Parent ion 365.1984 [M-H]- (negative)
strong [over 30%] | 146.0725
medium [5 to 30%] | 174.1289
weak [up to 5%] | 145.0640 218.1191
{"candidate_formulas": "C21H26N4O2 (+0.3 ppm), C14H23FN10O (+4.5 ppm), C15H28F2N4O4 (-6.0 ppm); 40 CHNOPSFCl formulas within 10 ppm", "formula": "C21H26N4O2", "smiles": "Cc1cn2cc(NC(=O)CNC(=O)C34CC5CC(CC(C5)C3)C4)ccc2n1", "instrument": "Bruker timsTOF Pro 2", "collision_energy": "60 eV", "ccs": "202.8"}
